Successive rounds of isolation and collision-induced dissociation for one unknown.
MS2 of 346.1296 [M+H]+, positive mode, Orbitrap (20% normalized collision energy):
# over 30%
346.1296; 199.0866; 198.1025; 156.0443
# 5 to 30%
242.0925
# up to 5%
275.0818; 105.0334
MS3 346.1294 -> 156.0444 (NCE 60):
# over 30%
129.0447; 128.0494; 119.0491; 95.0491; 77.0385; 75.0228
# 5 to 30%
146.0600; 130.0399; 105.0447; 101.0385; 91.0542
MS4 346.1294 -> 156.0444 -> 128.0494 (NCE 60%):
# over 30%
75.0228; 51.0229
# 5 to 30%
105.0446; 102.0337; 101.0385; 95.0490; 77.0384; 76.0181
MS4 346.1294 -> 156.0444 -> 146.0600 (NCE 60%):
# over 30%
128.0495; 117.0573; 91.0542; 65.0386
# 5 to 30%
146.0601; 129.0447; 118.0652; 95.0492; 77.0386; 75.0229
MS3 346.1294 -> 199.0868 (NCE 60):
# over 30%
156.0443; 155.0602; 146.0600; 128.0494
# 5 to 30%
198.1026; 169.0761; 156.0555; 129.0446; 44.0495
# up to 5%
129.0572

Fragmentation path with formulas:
C19H16N5O2+ -(C9H10N4O)-> C10H6NO+ -(CO)-> C9H6N+
C19H16N5O2+ -(C7H5N3O)-> C12H11N2O+
Question: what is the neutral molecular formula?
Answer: C19H15N5O2
Question: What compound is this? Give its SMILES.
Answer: O=C(NCCn1nnc2ccccc2c1=O)c1ccc2ncccc2c1
